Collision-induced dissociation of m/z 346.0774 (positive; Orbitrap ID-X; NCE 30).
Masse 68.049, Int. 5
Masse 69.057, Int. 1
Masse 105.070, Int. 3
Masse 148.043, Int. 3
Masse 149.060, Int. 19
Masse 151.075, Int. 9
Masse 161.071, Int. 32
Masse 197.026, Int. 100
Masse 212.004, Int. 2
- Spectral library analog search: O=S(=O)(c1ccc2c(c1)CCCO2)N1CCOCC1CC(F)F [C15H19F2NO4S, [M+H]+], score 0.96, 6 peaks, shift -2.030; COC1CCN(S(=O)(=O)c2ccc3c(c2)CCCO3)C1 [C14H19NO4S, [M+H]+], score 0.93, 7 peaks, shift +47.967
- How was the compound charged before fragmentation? [M+H]+
- Formula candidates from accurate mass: C14H19NO5S2 (-1.0 ppm), C13H15NO10 (+1.5 ppm), C11H20FNO6S2 (-4.3 ppm), C7H16F5N5OS2 (-4.4 ppm); 43 CHNOPSFCl formulas within 5 ppm
- State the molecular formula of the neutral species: C14H19NO5S2
- What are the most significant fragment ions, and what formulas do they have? 197.026 C9H9O3S+; 148.043 C5H10NO2S+; 68.049 C4H6N+
- Structure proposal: CS(=O)(=O)C1CCN(S(=O)(=O)c2ccc3c(c2)CCCO3)C1
